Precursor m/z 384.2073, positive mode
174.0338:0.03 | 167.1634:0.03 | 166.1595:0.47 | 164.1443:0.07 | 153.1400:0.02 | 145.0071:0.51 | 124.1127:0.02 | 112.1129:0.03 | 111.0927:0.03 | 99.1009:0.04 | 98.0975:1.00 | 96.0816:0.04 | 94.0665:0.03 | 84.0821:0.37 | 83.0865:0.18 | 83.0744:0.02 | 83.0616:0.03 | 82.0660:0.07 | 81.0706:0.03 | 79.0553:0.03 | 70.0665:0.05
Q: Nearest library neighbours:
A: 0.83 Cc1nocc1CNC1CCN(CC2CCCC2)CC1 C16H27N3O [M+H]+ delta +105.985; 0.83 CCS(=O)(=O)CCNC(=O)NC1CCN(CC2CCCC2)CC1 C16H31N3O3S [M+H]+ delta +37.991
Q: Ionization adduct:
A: [M+H]+
Q: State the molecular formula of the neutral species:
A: C17H29N5O3S
Q: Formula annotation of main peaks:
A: 166.1595 C11H20N+; 164.1443 C11H18N+; 145.0071 C4H5N2O2S+; 98.0975 C6H12N+; 84.0821 C5H10N+; 83.0865 C6H11+; 82.0660 C5H8N+; 70.0665 C4H8N+
Q: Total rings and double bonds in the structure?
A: 6
Q: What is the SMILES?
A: Cn1cc(S(=O)(=O)NCC(=O)NC2CCN(CC3CCCC3)CC2)cn1
Q: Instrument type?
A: Bruker timsTOF Pro 2
Q: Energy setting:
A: 60 eV
Q: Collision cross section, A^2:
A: 193.2
